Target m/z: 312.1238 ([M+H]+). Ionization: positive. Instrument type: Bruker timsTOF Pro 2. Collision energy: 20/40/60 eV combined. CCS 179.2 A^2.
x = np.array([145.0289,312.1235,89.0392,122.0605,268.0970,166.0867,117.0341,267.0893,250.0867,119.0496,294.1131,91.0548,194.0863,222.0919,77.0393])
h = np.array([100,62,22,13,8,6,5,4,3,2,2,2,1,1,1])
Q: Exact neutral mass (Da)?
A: 311.1158
Q: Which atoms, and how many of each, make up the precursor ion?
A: C18H18NO4+
Q: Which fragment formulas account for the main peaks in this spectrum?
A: 268.0970 C16H14NO3+, 166.0867 C9H12NO2+, 145.0289 C9H5O2+, 122.0605 C7H8NO+, 89.0392 C7H5+
Q: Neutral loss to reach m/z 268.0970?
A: C2H4O
Q: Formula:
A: C18H17NO4
Q: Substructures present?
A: amide, alcohol, benzene ring, furan
Q: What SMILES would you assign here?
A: o1cc(C(=O)Nc2ccc(OCCO)c(C)c2)c2ccccc12
